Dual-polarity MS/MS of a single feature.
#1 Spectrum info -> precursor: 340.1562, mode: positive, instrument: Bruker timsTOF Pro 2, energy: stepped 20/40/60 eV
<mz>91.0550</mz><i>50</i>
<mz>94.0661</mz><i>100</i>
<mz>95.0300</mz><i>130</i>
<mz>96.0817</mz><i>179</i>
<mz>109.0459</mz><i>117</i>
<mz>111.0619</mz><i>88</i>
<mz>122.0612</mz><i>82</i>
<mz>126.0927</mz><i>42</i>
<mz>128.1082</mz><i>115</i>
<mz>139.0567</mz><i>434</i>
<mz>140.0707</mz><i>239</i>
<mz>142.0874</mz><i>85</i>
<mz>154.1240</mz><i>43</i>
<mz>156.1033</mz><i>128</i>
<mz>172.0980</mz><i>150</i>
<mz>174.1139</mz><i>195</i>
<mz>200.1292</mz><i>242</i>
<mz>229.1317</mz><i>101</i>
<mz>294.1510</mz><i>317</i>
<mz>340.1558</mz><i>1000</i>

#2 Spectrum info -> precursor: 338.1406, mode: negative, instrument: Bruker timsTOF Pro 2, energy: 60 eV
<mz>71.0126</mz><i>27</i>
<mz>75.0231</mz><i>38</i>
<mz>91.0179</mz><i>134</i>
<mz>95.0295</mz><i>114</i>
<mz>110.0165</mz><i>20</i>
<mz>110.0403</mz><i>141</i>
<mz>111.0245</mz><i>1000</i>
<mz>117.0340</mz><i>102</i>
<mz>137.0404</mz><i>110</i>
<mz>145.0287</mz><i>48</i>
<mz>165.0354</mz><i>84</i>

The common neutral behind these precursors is 339.1489 from 340.1562 as [M+H]+; 339.1479 from 338.1406 as [M-H]-.
Deduce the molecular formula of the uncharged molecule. C17H22FNO5. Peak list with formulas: from the [M-H]- precursor, 165.0354 C9H6FO2-; 137.0404 C8H6FO-; 117.0340 C8H5O-; 95.0295 C6H4F-; 91.0179 C6H3O-. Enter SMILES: O(C)CC1(C(=O)O)CCN(C(=O)C(C)Oc2cccc(F)c2)CC1.
